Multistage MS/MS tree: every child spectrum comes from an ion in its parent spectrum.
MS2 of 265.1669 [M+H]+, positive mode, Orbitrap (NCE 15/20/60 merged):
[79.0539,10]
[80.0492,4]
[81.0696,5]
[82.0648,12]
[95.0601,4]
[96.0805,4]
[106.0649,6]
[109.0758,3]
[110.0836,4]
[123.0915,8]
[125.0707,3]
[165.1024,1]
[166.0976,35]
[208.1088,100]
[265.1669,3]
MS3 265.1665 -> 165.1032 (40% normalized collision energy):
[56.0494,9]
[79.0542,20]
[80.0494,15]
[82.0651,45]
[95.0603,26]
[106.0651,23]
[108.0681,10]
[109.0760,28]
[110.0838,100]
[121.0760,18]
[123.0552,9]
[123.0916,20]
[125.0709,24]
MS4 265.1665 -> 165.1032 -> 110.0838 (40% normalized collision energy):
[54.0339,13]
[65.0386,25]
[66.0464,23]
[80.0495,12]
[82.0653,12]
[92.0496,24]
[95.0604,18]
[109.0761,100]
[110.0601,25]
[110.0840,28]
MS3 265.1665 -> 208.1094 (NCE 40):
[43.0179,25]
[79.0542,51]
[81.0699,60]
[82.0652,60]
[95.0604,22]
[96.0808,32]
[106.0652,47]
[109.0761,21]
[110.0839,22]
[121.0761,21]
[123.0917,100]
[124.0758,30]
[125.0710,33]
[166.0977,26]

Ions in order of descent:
C13H21N4O2+ -(C4H8N2O)-> C9H13N2O+ -(C3H3O)-> C6H10N2+
C13H21N4O2+ -(C3H7N)-> C10H14N3O2+
FORMULA: C13H20N4O2
SMILES: Cc1nc(CC2CCN(C(=O)NC3CC3)CC2)no1
